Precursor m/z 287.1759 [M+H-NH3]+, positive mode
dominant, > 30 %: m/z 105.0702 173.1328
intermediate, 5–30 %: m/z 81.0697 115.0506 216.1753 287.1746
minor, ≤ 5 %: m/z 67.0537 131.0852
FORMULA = C17H25N3O2
FRAGMENTS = 216.1753 C15H22N+; 173.1328 C13H17+; 115.0506 C4H7N2O2+; 105.0702 C8H9+; 81.0697 C6H9+
SMILES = Cc1cccc(C2(CNC(C)C(=O)NC(N)=O)CCCC2)c1
NAME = [2-({[1-(3-methylphenyl)cyclopentyl]methyl}amino)propanoyl]urea
INSTRUMENT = Bruker timsTOF Pro 2
COLLISION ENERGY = 20 eV
CCS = 169.4
